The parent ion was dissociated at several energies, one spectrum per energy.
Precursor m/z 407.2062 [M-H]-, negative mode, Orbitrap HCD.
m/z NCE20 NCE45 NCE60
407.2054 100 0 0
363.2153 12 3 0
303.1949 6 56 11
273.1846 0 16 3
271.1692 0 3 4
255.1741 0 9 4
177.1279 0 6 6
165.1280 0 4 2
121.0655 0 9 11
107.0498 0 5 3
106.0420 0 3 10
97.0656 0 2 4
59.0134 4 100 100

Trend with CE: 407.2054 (C22H31O7-) dominant early, 59.0134 (C2H3O2-) dominant late.
Question: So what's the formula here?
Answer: C22H32O7
Question: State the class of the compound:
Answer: Naphthofurans
Question: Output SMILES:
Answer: CC(=O)OC1C(O)C2C(C)C3=CC(=O)OC3(O)CC2C2(C)CCCC(C)(CO)C12
